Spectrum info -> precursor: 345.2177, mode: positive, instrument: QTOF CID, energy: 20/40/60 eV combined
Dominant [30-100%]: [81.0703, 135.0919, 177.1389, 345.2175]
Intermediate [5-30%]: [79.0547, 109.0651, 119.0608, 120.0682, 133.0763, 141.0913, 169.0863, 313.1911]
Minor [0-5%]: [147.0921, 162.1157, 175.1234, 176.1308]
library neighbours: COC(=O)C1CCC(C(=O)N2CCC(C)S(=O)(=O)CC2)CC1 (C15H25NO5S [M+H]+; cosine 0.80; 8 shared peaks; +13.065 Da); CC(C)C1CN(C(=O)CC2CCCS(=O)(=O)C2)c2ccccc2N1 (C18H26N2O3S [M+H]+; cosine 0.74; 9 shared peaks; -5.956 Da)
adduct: [M+H]+
formula: C20H28N2O3
fragments: 313.1911 C19H25N2O2+, 177.1389 C11H17N2+, 169.0863 C9H13O3+, 141.0913 C8H13O2+, 135.0919 C8H11N2+, 109.0651 C7H9O+, 81.0703 C6H9+, 79.0547 C6H7+
rdbe: 8
smiles: COC(=O)C1CCC(C(=O)N2c3ccccc3N(C)CCC2C)CC1
name: methyl 4-(2,5-dimethyl-2,3,4,5-tetrahydro-1H-1,5-benzodiazepine-1-carbonyl)cyclohexane-1-carboxylate
